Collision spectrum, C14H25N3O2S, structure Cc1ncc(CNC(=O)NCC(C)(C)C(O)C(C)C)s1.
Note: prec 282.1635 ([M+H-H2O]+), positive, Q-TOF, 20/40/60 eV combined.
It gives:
strong (>30%): 155.028 [C6H7N2OS+]
medium (5-30%): 282.162 128.144 [C8H18N+] 113.030 [C5H7NS+] 112.022 [C5H6NS+] 111.118 [C8H15+] 100.022 [C4H6NS+]
weak (<5%): 70.995 69.069 [C5H9+]
CCS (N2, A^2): 166.9
